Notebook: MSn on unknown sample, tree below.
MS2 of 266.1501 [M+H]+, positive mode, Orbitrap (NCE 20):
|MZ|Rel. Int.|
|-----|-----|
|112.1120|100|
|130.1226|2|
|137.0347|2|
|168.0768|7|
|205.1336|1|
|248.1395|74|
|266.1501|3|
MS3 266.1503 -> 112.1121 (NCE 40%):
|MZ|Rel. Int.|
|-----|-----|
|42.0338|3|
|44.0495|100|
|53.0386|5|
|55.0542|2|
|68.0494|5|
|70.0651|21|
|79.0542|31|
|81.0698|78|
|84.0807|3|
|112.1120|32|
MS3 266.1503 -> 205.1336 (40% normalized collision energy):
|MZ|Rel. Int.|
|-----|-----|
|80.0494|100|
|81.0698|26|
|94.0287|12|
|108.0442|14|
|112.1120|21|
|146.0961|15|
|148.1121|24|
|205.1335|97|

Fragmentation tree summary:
C13H20N3O3+ -(C6H6N2O3)-> C7H14N+
C13H20N3O3+ -(CH3NO2)-> C12H17N2O+
1. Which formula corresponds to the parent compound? C13H19N3O3
2. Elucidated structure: CN(CC1(O)CCCC1)C(=O)c1cc(C(N)=O)c[nH]1
